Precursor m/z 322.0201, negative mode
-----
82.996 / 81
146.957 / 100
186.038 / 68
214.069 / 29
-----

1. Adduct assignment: [M-H]-
2. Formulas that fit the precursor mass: C14H13NO4S2 (-3.8 ppm), C8H12F3NO7S (-4.0 ppm), C16H7FN3O2P (+4.3 ppm), C12H13ClF2NO3P (-4.9 ppm); 41 CHNOPSFCl formulas within 5 ppm
3. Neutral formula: C14H13NO4S2
4. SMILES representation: O=C(O)c1sccc1S(=O)(=O)N1CCCc2ccccc21
5. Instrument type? Orbitrap ID-X
6. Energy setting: stepped or merged NCE 20/30/60
